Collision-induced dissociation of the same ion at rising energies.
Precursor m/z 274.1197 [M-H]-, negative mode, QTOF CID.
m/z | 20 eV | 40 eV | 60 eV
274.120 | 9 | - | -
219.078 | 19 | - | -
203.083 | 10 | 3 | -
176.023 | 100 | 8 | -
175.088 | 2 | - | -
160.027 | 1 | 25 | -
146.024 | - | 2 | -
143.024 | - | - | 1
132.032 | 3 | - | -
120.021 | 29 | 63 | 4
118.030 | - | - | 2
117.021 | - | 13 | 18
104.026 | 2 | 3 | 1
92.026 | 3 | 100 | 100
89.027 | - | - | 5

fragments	120.021 C5H2N3O-; 117.021 C7H3NO-; 92.026 C4H2N3-
formula	C14H17N3O3
smiles	CCc1nonc1NC(=O)c1ccc(OC(C)C)cc1
